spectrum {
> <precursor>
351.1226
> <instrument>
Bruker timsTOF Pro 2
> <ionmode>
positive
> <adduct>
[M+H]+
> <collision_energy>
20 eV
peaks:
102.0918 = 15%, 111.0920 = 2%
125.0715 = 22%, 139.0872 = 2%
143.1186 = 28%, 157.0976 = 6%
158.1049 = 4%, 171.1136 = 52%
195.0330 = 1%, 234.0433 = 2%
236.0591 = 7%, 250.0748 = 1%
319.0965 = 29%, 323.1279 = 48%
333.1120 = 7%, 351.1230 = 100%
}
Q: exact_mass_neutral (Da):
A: 350.1146
Q: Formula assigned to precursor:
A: C16H20ClN4O3+
Q: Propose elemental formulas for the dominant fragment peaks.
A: 323.1279 C15H20ClN4O2+; 319.0965 C15H16ClN4O2+; 171.1136 C8H15N2O2+; 143.1186 C7H15N2O+; 125.0715 C6H9N2O+
Q: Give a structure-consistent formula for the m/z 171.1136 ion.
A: C8H15N2O2+
Q: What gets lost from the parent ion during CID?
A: CO (carbon monoxide) to 323.1279; CH4O (methanol) to 319.0965
Q: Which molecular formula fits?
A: C16H19ClN4O3
Q: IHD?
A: 9
Q: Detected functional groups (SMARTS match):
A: lactam; methoxy; tertiary amine; benzene ring; piperazine; pyrimidine; aryl chloride
Q: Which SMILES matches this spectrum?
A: COCCN1CCN(Cc2nc3ccc(Cl)cc3c(=O)[nH]2)CC1=O
